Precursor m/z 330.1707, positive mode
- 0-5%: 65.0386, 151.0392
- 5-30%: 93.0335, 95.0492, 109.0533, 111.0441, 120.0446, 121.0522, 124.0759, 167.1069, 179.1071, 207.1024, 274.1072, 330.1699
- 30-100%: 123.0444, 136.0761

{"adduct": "[M+H]+", "formula": "C19H23NO4", "fragments": "136.0761 C8H10NO+, 123.0444 C7H7O2+, 121.0522 C7H7NO+", "smiles": "COc1ccccc1NC(=O)COc1cccc(OCC(C)C)c1", "instrument": "Bruker timsTOF Pro 2", "collision_energy": "stepped 20/40/60 eV", "ccs": "187.2"}
